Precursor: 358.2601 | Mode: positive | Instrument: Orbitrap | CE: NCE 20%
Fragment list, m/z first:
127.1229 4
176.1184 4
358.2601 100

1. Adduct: [M+H]+
2. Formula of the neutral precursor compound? C20H31N5O
3. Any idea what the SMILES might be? CCN1CCN(CC#CCOC2CCN(c3cncc(C)n3)CC2)CC1
